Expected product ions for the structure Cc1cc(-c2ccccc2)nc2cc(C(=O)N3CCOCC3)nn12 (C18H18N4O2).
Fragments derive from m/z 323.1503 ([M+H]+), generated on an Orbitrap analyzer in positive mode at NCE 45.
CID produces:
Mz <- c(70.0287, 114.0548, 142.0651, 181.0760, 208.0869, 236.0822, 254.0924)
rel_int <- c(17, 10, 2, 2, 5, 4, 100)
annotation <- c("C3H4NO+", "C5H8NO2+", NA, NA, "C13H10N3+", "C14H10N3O+", NA)
